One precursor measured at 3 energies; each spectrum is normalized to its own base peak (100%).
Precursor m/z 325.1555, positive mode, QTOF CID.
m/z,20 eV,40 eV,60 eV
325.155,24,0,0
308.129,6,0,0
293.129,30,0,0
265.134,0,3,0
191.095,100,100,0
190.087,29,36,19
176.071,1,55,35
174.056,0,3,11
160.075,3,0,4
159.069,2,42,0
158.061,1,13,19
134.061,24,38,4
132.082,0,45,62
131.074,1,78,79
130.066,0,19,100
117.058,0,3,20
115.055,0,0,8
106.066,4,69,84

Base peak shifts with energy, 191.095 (C11H13NO2+) first, then 130.066 (C9H8N+) at the top of the ramp.
ADDUCT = [M+H]+
FORMULA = C19H20N2O3
SMILES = COC(=O)c1cccc2c1CCCN2Cc1ccc(C(N)=O)cc1
